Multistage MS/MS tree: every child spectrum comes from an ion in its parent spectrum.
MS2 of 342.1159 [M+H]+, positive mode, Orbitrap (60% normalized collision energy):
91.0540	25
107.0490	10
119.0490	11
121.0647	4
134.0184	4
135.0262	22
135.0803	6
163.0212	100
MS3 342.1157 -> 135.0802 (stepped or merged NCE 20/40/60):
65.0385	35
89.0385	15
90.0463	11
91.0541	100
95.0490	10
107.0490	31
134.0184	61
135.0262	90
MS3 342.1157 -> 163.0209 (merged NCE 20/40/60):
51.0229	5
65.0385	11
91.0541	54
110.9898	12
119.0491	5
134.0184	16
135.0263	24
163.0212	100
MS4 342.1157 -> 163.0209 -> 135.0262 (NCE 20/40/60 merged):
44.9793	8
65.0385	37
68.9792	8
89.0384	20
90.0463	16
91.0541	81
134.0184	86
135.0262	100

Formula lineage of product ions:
C19H20NO3S+ -(C10H9NO2S)-> C9H11O+
C19H20NO3S+ -(C10H13NO2)-> C9H7OS+ -(CO)-> C8H7S+
{"formula": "C19H19NO3S", "smiles": "CCOc1ccc(CC(=O)NCc2cc(-c3ccco3)cs2)cc1"}
